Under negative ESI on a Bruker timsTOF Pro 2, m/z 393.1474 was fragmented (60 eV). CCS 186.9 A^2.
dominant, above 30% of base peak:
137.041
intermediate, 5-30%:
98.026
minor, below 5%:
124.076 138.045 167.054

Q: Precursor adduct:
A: [M+HCOO]-
Q: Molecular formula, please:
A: C18H21FN2O4
Q: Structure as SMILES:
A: O=C(NCCc1cc(F)cc2c1OCOC2)C1CC(=O)N(C2CC2)C1
